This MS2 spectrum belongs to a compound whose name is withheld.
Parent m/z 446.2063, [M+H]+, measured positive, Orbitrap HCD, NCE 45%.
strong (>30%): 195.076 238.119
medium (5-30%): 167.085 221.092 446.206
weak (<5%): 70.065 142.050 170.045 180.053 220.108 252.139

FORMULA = C26H27N3O4
SMILES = COc1cn2c(cc1=O)C(=O)N(CCNC(=O)CC(c1ccccc1)c1ccccc1)CC2
